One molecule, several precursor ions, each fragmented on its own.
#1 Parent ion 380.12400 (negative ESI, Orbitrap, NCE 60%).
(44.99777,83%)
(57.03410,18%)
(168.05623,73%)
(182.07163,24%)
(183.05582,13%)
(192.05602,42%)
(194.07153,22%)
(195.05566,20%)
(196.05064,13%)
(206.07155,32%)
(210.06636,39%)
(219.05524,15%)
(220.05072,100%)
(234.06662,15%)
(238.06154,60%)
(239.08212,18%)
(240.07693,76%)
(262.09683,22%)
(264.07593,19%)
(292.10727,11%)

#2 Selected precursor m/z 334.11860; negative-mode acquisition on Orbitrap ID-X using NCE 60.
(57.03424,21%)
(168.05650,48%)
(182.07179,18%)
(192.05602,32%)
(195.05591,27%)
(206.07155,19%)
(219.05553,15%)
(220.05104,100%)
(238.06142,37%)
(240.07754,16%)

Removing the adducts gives 335.1258 from 380.12400 as [M+HCOO]-; 335.1259 from 334.11860 as [M-H]-.
Elemental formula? C19H17N3O3. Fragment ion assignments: from the [M-H]- precursor, 238.06142 C13H8N3O2-; 220.05104 C13H6N3O-; 206.07155 C13H8N3-; 195.05591 C12H7N2O-; 192.05602 C12H6N3-. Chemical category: Diazanaphthalenes / Benzodiazines. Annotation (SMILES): Cc1ccc(CNc2ncnc3ccc(-c4ccc(CO)o4)cc23)o1.
